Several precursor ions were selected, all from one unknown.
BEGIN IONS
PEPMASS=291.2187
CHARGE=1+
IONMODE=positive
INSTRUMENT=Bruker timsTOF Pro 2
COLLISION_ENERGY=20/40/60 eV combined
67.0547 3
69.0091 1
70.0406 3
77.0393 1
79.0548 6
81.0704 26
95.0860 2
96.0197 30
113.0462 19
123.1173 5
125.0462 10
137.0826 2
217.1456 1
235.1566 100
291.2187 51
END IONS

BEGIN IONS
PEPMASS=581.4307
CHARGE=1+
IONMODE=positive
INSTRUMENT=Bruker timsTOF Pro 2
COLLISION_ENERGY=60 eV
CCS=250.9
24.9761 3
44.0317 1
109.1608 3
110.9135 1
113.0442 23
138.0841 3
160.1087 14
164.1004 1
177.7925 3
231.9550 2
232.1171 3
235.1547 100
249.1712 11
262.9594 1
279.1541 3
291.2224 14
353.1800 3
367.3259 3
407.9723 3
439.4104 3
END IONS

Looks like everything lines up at 290.2114 from 291.2187 as [M+H]+, 290.2117 from 581.4307 as [2M+H]+ neutral.
FORMULA: C16H26N4O
FRAGMENTS: from the [2M+H]+ precursor, 249.1712 C13H21N4O+, 235.1547 C12H19N4O+
SMILES: CC(C)(C)n1cnc(C(=O)N2CCCC23CCCCC3)n1
